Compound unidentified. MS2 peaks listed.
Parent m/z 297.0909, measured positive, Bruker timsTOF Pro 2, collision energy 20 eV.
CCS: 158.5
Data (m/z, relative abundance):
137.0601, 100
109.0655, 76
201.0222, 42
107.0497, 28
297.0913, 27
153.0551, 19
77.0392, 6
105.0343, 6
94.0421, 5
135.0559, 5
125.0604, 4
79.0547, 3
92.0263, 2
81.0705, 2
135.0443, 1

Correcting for [M+H]+, the parent compound comes out at 297.0909 - 1.0073 = 296.0836 Da.
Taking C13H16N2O4S from the 49 candidates at 10 ppm (+1.8 ppm error, RDBE 7).
Interpretation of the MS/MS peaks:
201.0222 C8H9O4S+, loss of C5H8N2
137.0601 C8H9O2+, loss of C5H8N2O2S
125.0604 C7H9O2+, loss of C6H8N2O2S
109.0655 C7H9O+, loss of C6H8N2O3S
107.0497 C7H7O+, loss of C6H10N2O3S
105.0343 C7H5O+, loss of C6H12N2O3S
94.0421 C6H6O+, loss of C7H11N2O3S
79.0547 C6H7+, loss of C7H10N2O4S
77.0392 C6H5+, loss of C7H12N2O4S; phenyl
The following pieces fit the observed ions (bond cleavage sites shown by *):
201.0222 *S(=O)(=O)c1cc(OC)ccc1OC
137.0601 *c1cc(OC)ccc1OC
In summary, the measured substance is COc1ccc(OC)c(S(=O)(=O)n2nc(C)cc2C)c1, of composition C13H16N2O4S.
